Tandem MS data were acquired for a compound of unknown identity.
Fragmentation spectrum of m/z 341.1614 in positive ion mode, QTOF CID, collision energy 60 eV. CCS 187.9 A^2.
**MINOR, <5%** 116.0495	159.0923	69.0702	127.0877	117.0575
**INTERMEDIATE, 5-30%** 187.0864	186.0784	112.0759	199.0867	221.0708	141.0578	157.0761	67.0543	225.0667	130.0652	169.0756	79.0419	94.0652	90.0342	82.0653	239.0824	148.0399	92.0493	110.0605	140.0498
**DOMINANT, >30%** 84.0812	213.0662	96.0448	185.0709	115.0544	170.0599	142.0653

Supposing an [M+H]+ ion, M works out to 341.1614 - 1.0073 = 340.1541 Da.
Within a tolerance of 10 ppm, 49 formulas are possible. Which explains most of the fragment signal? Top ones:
C11H20N10OS -0.3 ppm, 98%
C9H22FN8O3P +1.4 ppm, 84%
C18H20N4O3 +1.7 ppm, 100%
C12H21N8O2P +4.7 ppm, 86%
C11H17FN10O2 +6.2 ppm, 100%
Tie-break: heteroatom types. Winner C18H20N4O3 (+1.7 ppm, RDBE 11); runner-up C11H17FN10O2 needs more element kinds.
Observed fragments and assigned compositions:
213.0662 C12H9N2O2+, loss of C6H12N2O
187.0864 C11H11N2O+, loss of C7H10N2O2
185.0709 C11H9N2O+, loss of C7H12N2O2
170.0599 C11H8NO+, loss of C7H13N3O2
142.0653 C10H8N+, loss of C8H13N3O3
96.0448 C5H6NO+, loss of C13H15N3O2
84.0812 C5H10N+, loss of C13H11N3O3; tetrahydropyridinium (piperidine type)
Q: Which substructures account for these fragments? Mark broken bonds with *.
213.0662 *C(=O)Nc1cccc(Oc2ccncc2)c1
187.0864 *Nc1cccc(Oc2ccncc2)c1
185.0709 *Nc1cccc(Oc2ccncc2)c1
170.0599 *c1cccc(Oc2ccncc2)c1
Best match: N3-[3-(pyridin-4-yloxy)phenyl]piperidine-1,3-dicarboxamide (C18H20N4O3), SMILES c1cc(Oc2cccc(NC(=O)C3CCCN(C(N)=O)C3)c2)ccn1
